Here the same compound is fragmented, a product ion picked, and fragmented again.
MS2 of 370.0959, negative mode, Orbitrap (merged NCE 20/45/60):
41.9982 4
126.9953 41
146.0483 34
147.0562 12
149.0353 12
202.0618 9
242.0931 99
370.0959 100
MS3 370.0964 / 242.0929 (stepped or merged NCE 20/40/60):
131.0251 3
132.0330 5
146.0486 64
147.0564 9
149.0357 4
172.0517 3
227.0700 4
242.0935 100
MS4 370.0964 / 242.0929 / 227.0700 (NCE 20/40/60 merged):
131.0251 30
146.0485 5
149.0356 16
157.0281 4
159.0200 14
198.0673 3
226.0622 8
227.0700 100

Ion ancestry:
C19H17ClN3O3-, minus C6H5ClO gives C13H12N3O2-, minus CH3 gives C12H9N3O2-
ADDUCT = [M-H]-
FORMULA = C19H18ClN3O3
SMILES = Cn1c(=O)[nH]c2cc(C(=O)N3CCC(Oc4ccccc4Cl)C3)ccc21
NAME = 5-[3-(2-chlorophenoxy)pyrrolidine-1-carbonyl]-1-methyl-2,3-dihydro-1H-1,3-benzodiazol-2-one
